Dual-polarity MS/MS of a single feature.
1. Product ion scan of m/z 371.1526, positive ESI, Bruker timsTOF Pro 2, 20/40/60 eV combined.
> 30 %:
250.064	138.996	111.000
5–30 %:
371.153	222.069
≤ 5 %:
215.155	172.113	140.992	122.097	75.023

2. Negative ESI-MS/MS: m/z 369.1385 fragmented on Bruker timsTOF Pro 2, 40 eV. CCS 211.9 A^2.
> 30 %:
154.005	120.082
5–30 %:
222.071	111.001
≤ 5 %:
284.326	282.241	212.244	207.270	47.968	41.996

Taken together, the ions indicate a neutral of 370.1453 from 371.1526 as [M+H]+; 370.1458 from 369.1385 as [M-H]-.
{"formula": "C21H23ClN2O2", "fragments": "from the [M+H]+ precursor, 250.064 C13H13ClNO2+, 222.069 C12H13ClNO+, 172.113 C12H14N+, 138.996 C7H4ClO+, 111.000 C6H4Cl+", "smiles": "CCc1ccc(NC(=O)C2CCN(C(=O)c3ccc(Cl)cc3)CC2)cc1"}
